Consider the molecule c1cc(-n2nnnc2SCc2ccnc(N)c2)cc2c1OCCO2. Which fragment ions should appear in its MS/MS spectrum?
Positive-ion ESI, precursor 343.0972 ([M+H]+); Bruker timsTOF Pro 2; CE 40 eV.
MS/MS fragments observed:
<pre>
93.0456 -> I=2
94.0532 -> I=35
95.0609 -> I=20
108.0688 -> I=2
122.0065 -> I=3
139.0332 -> I=100
140.0406 -> I=51
</pre>
